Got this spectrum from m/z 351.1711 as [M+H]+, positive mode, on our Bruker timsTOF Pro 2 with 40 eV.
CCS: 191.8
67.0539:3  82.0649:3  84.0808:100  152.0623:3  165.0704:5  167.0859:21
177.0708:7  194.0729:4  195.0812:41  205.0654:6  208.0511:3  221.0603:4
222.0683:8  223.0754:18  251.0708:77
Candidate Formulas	C14H27F4O3P (+1.2 ppm), C21H22N2O3 (+2.2 ppm), C13H26F4N2O2S (-3.7 ppm), C16H22F4N2O2 (+5.9 ppm); 55 CHNOPSFCl formulas within 10 ppm
Formula	C21H22N2O3
Fragments	251.0708 C16H11O3+, 195.0812 C14H11O+, 84.0808 C5H10N+
Diagnostic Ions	84.0808 = tetrahydropyridinium (piperidine type)
Groups	amide, methoxy, secondary amine, benzene ring, piperidine, furan
Smiles	COc1ccccc1-c1cccc2cc(C(=O)NC3CCNCC3)oc12
